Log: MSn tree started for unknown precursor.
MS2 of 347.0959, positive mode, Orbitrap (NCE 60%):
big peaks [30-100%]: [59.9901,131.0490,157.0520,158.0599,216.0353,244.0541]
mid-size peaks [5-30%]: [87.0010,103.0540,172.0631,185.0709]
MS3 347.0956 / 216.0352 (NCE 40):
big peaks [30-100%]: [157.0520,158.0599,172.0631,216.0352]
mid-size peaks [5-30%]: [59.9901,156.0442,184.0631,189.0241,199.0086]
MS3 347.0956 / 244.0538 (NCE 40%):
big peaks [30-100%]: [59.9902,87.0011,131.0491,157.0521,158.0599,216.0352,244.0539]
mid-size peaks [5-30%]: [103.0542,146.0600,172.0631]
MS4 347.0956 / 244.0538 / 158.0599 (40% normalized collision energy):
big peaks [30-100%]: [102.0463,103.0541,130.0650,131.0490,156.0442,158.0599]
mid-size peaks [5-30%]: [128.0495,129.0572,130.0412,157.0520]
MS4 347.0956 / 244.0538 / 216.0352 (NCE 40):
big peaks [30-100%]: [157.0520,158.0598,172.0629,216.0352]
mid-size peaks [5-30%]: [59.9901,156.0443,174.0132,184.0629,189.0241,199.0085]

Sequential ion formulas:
C19H15N4OS+, minus C7H5N gives C12H10N3OS+, minus CH2N gives C11H8N2OS+
Adduct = [M+H]+
Formula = C19H14N4OS
Smiles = Cc1c(-c2nnc3n2N=C(c2ccccc2)CS3)oc2ccccc12
